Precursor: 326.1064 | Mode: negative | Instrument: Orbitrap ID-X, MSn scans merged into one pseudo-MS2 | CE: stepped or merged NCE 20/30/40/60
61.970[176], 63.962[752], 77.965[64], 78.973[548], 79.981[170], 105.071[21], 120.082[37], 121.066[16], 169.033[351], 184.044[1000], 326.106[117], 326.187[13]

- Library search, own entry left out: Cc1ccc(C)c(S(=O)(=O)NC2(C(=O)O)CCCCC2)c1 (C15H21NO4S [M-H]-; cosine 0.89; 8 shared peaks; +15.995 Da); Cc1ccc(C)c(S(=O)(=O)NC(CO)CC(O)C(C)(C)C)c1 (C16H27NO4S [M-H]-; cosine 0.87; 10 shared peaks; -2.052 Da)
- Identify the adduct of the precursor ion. [M-H]-
- Proposed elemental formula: C15H21NO5S
- Can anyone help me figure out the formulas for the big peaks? 184.044 C8H10NO2S-, 169.033 C8H9O2S-, 78.973 HNO2S-, 63.962 O2S-, 61.970 NOS-
- Structure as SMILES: CCc1ccccc1S(=O)(=O)NC(CC1CCOC1)C(=O)O
